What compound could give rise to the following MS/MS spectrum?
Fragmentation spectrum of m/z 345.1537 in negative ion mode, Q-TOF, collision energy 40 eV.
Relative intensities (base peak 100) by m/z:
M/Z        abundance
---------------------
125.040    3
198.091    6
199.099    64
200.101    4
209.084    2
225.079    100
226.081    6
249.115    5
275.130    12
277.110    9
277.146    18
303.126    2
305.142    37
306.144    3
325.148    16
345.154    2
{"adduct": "[M-H]-", "formula": "C18H20F2N4O", "name": "N-[3-(3-cyclopropyl-1H-1,2,4-triazol-5-yl)phenyl]-2-(2,2-difluorocyclopentyl)acetamide", "smiles": "C(=O)(CC1CCCC1(F)F)Nc1cccc(-c2nc(C3CC3)n[nH]2)c1"}
